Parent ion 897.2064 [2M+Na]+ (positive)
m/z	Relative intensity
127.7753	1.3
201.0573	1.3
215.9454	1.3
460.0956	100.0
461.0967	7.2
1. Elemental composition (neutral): C19H23N3O5S2
2. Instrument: Bruker timsTOF Pro 2
3. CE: 20 eV
4. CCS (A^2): 271.1
